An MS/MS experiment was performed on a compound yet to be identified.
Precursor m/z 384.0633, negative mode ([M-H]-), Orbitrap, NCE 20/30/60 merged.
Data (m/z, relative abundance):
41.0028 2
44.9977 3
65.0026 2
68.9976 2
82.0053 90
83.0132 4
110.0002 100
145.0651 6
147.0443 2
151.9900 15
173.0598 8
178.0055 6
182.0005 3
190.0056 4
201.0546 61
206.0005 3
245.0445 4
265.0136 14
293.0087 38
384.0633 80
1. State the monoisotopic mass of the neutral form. 385.0717
2. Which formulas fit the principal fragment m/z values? 293.0087 C13H8ClNO5-, 245.0445 C13H9O5-, 201.0546 C12H9O3-, 182.0005 C8H5ClNO2-, 173.0598 C11H9O2-, 151.9900 C7H3ClNO-, 83.0132 C4H3O2-
3. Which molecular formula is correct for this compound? C20H16ClNO5
4. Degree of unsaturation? 13
5. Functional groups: amide; methoxy; benzene ring; aryl chloride
6. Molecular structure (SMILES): COc1ccc(Cl)cc1NC(=O)c1cc(=O)c(OCc2ccccc2)co1
